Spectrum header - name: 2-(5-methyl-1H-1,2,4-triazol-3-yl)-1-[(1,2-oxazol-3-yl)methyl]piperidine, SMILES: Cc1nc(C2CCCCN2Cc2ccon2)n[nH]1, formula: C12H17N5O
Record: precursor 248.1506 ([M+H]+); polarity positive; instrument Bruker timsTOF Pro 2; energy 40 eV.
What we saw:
strong: 96.081	165.103 | medium: 83.074	84.056	136.088	150.103	179.130 | weak: 68.051	82.030	82.066	137.072
Ion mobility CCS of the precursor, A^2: 154.3
